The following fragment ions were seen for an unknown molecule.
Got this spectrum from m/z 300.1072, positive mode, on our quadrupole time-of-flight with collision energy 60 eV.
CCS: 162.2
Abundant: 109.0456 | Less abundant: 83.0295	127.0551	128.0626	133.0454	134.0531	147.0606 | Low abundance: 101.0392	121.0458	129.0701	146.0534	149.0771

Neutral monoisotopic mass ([M+H]+): 300.1072 - 1.0073 = 299.0999 Da
10 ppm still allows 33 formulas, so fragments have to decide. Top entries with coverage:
C14H16ClF2N3 -0.5 ppm, 100%
C14H18FNO3S +2.6 ppm, 100%
C15H11F2N5 +5.6 ppm, 100%
Fragment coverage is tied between C14H18FNO3S and C15H11F2N5; the assignment is C14H18FNO3S (+2.6 ppm, RDBE 6).
Fragments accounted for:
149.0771 C10H10F+, loss of C4H9NO3S
147.0606 C10H8F+, loss of C4H11NO3S
146.0534 C10H7F+, loss of C4H12NO3S
134.0531 C9H7F+, loss of C5H12NO3S
133.0454 C9H6F+, loss of C5H13NO3S
129.0701 C10H9+, loss of C4H10FNO3S
109.0456 C7H6F+, loss of C7H13NO3S; fluorobenzyl
Assign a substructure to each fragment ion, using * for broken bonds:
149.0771 *CCCC(*)c1cccc(F)c1
147.0606 *CCCC(*)c1cccc(F)c1
134.0531 *CCC(*)c1cccc(F)c1
133.0454 *CCC(*)c1cccc(F)c1
Output: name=2-(ethanesulfonyl)-1-[2-(3-fluorophenyl)pyrrolidin-1-yl]ethan-1-one; formula=C14H18FNO3S; smiles=c1c(F)cccc1C1CCCN1C(=O)CS(=O)(=O)CC
